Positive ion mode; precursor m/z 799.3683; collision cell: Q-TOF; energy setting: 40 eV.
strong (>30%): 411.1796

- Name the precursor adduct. [2M+Na]+
- What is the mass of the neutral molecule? 388.1899
- Anyone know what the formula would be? C23H24N4O2
- Fragmentation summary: 411.1796 C23H24N4NaO2+
